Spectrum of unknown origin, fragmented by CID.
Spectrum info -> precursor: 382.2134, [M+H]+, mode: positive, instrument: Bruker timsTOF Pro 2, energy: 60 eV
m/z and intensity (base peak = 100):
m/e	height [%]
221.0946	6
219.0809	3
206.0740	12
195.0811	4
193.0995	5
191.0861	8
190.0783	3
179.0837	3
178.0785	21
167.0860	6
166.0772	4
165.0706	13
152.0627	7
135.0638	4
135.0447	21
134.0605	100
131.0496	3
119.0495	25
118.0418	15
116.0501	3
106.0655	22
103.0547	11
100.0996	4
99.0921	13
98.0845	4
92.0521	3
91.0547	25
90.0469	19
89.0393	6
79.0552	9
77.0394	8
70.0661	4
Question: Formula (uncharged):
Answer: C22H27N3O3
Question: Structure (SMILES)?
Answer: CN1CCN(Cc2cccc(C(=O)NC(C)(C(=O)O)c3ccccc3)c2)CC1
Question: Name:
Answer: 2-({3-[(4-methylpiperazin-1-yl)methyl]phenyl}formamido)-2-phenylpropanoic acid
